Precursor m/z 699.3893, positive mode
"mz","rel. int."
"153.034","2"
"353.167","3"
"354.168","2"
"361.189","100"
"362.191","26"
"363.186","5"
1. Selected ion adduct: [2M+Na]+
2. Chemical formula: C21H26N2O2
3. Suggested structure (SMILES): CCCC(C(=O)NCC(=O)Nc1c(C)cccc1C)c1ccccc1
4. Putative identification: N-{[(2,6-dimethylphenyl)carbamoyl]methyl}-2-phenylpentanamide
5. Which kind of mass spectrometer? Bruker timsTOF Pro 2
6. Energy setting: stepped 20/40/60 eV
7. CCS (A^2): 266.7
